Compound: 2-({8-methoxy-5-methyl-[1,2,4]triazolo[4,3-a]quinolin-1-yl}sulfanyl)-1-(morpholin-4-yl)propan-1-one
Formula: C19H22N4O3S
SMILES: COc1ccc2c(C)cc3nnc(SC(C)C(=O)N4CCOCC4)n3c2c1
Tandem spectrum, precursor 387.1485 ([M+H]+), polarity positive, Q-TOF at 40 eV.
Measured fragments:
114.0924 <14>; 160.0765 <5>; 172.0767 <32>; 187.0874 <7>; 188.0957 <8>; 214.0993 <4>; 216.0491 <6>; 244.0547 <100>; 246.0701 <15>; 272.0862 <70>; 300.0811 <38>
